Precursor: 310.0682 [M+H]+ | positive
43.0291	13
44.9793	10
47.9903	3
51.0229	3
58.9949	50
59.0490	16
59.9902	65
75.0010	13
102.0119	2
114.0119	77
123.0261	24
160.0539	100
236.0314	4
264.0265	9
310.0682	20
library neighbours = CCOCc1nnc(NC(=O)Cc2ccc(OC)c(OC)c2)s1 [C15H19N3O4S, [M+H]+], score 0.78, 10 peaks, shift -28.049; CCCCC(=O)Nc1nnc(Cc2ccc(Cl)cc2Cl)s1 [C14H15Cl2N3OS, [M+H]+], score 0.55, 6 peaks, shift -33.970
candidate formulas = C13H15N3O2S2 (+1.1 ppm), C8H7F4N7O2 (+3.8 ppm), C8H16ClN7S2 (+3.9 ppm); 36 CHNOPSFCl formulas within 5 ppm
formula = C13H15N3O2S2
rdbe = 8
smiles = n1nc(COCC)sc1NC(=O)CSc1ccccc1
instrument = Orbitrap ID-X, MSn scans merged into one pseudo-MS2
collision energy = merged NCE 20/30/40/60
